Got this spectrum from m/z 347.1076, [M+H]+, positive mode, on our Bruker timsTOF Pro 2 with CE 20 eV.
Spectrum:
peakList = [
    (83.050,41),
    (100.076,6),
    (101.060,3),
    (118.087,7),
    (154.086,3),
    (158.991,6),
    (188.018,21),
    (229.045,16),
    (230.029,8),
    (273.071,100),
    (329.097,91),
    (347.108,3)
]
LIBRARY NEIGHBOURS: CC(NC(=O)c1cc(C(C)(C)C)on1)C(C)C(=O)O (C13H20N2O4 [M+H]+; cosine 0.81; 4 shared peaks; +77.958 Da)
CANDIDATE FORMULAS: C9H18Cl2F2N8 (+1.1 ppm), C14H19FN2O5S (+1.3 ppm), C11H20F2N2O6S (-2.0 ppm), C13H22F3O3PS (+6.9 ppm); 94 CHNOPSFCl formulas within 10 ppm
FORMULA: C14H19FN2O5S
RDBE: 6
SMILES: CC(NC(=O)CCNS(=O)(=O)c1ccc(F)cc1)C(C)C(=O)O
